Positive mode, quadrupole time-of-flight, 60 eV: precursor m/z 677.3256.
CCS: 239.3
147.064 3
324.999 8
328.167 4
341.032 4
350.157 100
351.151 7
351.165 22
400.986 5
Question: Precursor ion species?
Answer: [2M+Na]+
Question: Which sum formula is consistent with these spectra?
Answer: C15H20F3N5
Question: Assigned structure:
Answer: Cn1cc(CCN2CCCC(c3cc(C(F)(F)F)[nH]n3)C2)cn1
